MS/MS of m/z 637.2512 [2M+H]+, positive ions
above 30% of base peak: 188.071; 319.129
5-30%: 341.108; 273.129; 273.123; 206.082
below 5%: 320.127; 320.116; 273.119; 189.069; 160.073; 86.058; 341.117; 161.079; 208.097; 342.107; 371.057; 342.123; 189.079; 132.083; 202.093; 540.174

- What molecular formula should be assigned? C16H18N2O5
- PRECURSOR_FORMULA: C32H37N4O10+
- Which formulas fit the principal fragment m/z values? 319.129 C16H19N2O5+; 273.123 C15H17N2O3+; 206.082 C11H12NO3+; 188.071 C11H10NO2+
- Output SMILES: O=C(NC1CCOC1C(=O)O)c1cccc(N2CCCC2=O)c1
- Instrument: Bruker timsTOF Pro 2
- Energy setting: stepped 20/40/60 eV
- Collision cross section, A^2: 230.6
